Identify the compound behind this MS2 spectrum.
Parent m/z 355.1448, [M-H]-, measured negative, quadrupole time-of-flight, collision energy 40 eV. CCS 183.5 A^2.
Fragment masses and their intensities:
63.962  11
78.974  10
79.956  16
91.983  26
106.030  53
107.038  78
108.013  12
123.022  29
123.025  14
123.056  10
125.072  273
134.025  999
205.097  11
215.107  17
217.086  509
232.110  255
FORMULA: C15H24N4O4S
SMILES: COc1ccc(NC(=O)CN2CCN(S(=O)(=O)N(C)C)CC2)cc1
NAME: 2-[4-(dimethylsulfamoyl)piperazin-1-yl]-N-(4-methoxyphenyl)acetamide
